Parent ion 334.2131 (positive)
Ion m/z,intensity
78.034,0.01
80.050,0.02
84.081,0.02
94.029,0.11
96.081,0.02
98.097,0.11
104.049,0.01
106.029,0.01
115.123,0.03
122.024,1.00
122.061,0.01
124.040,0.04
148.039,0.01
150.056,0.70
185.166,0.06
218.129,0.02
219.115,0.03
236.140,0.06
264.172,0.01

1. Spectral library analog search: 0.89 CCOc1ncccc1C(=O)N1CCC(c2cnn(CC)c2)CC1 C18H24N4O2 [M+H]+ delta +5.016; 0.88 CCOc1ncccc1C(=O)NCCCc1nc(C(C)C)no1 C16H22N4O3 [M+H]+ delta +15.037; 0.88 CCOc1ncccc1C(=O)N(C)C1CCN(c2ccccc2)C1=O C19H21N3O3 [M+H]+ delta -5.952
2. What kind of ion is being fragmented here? [M+H]+
3. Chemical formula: C18H27N3O3
4. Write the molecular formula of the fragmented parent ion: C18H28N3O3+
5. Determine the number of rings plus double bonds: 7
6. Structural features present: amide; pyridine; piperidine
7. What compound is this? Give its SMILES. CCOc1ncccc1C(=O)N1CCCC(CNC(=O)C(C)C)C1
8. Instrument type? Bruker timsTOF Pro 2
9. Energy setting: 40 eV
10. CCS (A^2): 181.1
